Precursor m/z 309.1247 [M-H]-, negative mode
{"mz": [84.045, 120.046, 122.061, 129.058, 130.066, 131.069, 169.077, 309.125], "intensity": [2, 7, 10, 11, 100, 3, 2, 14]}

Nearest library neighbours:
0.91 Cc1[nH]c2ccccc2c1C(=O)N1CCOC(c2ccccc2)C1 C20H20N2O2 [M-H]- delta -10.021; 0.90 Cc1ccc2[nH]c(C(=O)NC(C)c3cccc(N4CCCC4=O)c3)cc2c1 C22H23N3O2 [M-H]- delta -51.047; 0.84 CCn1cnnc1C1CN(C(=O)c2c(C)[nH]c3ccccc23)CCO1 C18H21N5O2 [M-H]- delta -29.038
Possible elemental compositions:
C18H18N2O3 (+0.8 ppm), C13H27ClN2S2 (+5.0 ppm), C8H19FN8O2S (-5.1 ppm), C11H23N2O6P (+8.4 ppm); 40 CHNOPSFCl formulas within 10 ppm
Neutral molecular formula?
C18H18N2O3
2D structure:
Cc1[nH]c2ccccc2c1C(=O)N1CCOC(c2ccco2)C1
Instrument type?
Bruker timsTOF Pro 2
Collision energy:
40 eV
Collision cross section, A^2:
174.8
